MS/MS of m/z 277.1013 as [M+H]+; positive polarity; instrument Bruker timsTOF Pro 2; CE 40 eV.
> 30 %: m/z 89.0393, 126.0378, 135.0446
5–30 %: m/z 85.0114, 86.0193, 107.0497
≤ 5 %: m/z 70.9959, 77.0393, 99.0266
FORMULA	C14H16N2O2S
GROUPS	amide; alcohol; benzene ring; thiazole
SMILES	O=C(NCc1nc(C)c(C)s1)c1cccc(CO)c1
